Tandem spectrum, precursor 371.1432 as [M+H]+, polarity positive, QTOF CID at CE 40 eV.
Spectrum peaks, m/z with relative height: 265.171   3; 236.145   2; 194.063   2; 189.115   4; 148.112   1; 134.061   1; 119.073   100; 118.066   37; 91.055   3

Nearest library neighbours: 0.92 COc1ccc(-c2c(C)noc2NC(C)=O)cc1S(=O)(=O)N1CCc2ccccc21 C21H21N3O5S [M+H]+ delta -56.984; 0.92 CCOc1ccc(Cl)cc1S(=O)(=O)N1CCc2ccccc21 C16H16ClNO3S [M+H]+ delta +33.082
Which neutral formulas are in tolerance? C20H22N2O3S (+2.2 ppm), C9H23Cl2F3N8 (-4.2 ppm), C13H24F5O4P (+7.3 ppm), C17H23F5OS (-8.3 ppm), C16H26Cl2F2N2O (-8.4 ppm); 105 CHNOPSFCl formulas within 10 ppm
Which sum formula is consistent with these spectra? C20H22N2O3S
Structure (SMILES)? CC(=O)N1CCc2ccc(S(=O)(=O)N3CCc4ccccc43)cc2CC1
